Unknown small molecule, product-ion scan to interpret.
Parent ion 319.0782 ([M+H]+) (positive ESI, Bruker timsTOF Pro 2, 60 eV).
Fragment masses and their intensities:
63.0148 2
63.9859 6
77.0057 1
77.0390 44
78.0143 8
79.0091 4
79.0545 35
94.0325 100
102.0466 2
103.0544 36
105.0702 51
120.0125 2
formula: C12H18N2O4S2
smiles: CCc1ccccc1S(=O)(=O)NCC(=O)N=S(C)(C)=O
